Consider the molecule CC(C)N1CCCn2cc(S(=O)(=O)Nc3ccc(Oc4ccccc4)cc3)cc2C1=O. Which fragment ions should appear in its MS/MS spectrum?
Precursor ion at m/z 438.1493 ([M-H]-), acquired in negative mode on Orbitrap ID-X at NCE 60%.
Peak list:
strong (>30%): 191.1181 [C11H15N2O-] 255.0800 [C11H15N2O3S-]
medium (5-30%): 149.0712 [C8H9N2O-] 183.0681 213.0330 [C8H9N2O3S-] 361.1093 [C17H19N3O4S-] 396.1018 [C20H18N3O4S-] 438.1486 [C23H24N3O4S-]
weak (<5%): 41.9980 [CNO-] 66.0343 [C4H4N-] 166.0865 190.1103 209.0924 313.0644 [C16H13N2O3S-] 319.0622 [C14H13N3O4S-]
